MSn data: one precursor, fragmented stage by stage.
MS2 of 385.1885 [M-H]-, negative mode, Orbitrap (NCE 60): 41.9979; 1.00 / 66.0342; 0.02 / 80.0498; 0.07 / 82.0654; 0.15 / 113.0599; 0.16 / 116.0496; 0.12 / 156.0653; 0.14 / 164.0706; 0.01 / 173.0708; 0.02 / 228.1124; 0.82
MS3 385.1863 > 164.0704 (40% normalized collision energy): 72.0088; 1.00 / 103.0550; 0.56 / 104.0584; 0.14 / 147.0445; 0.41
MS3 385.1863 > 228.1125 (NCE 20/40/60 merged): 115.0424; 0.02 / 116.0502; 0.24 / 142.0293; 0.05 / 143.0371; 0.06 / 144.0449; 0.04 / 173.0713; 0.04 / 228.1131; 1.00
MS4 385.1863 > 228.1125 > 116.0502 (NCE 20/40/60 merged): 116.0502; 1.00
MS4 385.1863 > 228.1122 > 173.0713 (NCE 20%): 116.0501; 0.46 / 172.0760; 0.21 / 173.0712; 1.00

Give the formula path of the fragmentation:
C20H25N4O4- -(C7H11NO3)-> C13H14N3O- -(C5H8N2O)-> C8H6N-
C20H25N4O4- -(C10H9N2)-> C10H16N2O4- -(H7O3)-> C10H9N2O-
Q: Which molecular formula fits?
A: C20H26N4O4
Q: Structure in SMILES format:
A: CCC(C)C(NC(=O)N1CCN(C(=O)c2cc3ccccc3[nH]2)CC1)C(=O)O
